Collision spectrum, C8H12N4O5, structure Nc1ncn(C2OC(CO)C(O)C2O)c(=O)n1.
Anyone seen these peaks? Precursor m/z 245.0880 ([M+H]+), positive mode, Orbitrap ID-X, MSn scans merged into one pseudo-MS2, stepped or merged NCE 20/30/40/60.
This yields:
m/z: 43.0290, int: 33
m/z: 45.0447, int: 12
m/z: 69.0082, int: 25
m/z: 71.0238, int: 4
m/z: 86.0347, int: 16
m/z: 113.0456, int: 100
